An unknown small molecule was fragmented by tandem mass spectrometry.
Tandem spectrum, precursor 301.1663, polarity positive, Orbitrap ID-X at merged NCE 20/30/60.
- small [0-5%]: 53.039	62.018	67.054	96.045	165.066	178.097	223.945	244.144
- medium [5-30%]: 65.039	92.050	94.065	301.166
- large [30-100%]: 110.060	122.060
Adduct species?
[M+H]+
Assigned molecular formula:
C16H20N4O2
Library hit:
N-[(2-METHOXYPYRIDIN-3-YL)METHYL]-N-METHYL-4,5,6,7-TETRAHYDRO-1H-INDAZOLE-3-CARBOXAMIDE
Propose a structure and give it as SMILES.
COc1ncccc1CN(C)C(=O)c1n[nH]c2c1CCCC2
